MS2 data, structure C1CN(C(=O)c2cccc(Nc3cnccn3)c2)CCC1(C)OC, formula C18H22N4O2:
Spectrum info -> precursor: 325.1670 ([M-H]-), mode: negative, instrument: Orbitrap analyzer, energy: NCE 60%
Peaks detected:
m/z=41.9981; rel=17; assignment=CNO-
m/z=169.0639; rel=14; assignment=C10H7N3-
m/z=170.0717; rel=29; assignment=C10H8N3-
m/z=225.0774; rel=39; assignment=C12H9N4O-
m/z=291.1245; rel=22; assignment=C17H15N4O-
m/z=293.1401; rel=100; assignment=C17H17N4O-
m/z=325.1666; rel=15; assignment=C18H21N4O2-
